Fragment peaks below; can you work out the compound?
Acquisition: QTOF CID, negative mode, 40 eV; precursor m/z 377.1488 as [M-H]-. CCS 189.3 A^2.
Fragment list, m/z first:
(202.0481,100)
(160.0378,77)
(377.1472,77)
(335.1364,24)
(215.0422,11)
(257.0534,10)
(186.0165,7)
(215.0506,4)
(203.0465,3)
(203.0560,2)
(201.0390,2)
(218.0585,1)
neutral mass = 378.1555
precursor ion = C20H20F3N2O2-
fragments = 335.1364 C18H18F3N2O-; 202.0481 C9H7F3NO-; 160.0378 C7H5F3N-
neutral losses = C2H2O (ketene) to 335.1364
formula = C20H21F3N2O2
rdbe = 10
groups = amide, benzene ring, trifluoromethyl
smiles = CC(=O)Nc1cc(C(=O)NCC(C)(C)c2ccccc2)cc(C(F)(F)F)c1
